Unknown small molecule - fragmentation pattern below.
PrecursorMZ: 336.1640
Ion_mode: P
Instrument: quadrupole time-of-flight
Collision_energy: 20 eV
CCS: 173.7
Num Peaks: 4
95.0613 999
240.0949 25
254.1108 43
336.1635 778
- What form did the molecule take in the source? [M+H]+
- MONOISOTOPIC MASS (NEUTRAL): 335.1558
- Write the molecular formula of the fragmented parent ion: C16H20F2N5O+
- Note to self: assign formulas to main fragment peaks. 254.1108 C12H14F2N3O+
- Looking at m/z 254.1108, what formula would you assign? C12H14F2N3O+
- How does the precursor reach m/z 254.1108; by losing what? C4H6N2
- Neutral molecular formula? C16H19F2N5O
- RDBE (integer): 9
- functional_groups: amide; tertiary amine; pyridine; pyrrolidine; pyrazole; aryl fluoride
- Proposed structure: Cn1nccc1CN1CC(F)CC1CNC(=O)c1ccncc1F
